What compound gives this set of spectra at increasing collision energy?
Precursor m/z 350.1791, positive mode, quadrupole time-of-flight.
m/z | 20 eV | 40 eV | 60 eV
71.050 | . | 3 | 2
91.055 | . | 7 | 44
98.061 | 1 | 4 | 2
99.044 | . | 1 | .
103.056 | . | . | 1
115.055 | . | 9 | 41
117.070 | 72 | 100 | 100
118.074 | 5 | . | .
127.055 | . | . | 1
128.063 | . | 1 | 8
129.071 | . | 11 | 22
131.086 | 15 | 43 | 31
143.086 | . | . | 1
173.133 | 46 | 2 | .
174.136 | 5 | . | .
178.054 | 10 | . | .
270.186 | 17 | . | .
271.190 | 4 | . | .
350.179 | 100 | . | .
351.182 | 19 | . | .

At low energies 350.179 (C19H28NO3S+) dominates the spectrum; 117.070 (C9H9+) does so at high energies.
In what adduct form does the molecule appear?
[M+H]+
Major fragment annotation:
270.186 C18H24NO+, 173.133 C13H17+, 131.086 C10H11+, 129.071 C10H9+, 117.070 C9H9+, 115.055 C9H7+, 91.055 C7H7+
What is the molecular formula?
C19H27NO3S
Elucidated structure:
CC(C)C1CC(CNC(=O)C2(S(C)(=O)=O)CCC2)c2ccccc21
